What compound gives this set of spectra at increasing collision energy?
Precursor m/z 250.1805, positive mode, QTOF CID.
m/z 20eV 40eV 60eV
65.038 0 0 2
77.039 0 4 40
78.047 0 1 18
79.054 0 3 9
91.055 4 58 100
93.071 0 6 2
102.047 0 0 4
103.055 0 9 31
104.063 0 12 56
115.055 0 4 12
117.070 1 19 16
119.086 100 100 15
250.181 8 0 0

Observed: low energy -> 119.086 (C9H11+) base peak; high energy -> 91.055 (C7H7+) base peak.
adduct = [M+H]+
fragments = 119.086 C9H11+, 117.070 C9H9+, 115.055 C9H7+, 104.063 C8H8+, 103.055 C8H7+, 91.055 C7H7+, 78.047 C6H6+, 77.039 C6H5+
formula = C15H23NO2
smiles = C(NCC1(O)CCOC1C)c1ccc(CC)cc1
name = 3-({[(4-ethylphenyl)methyl]amino}methyl)-2-methyloxolan-3-ol
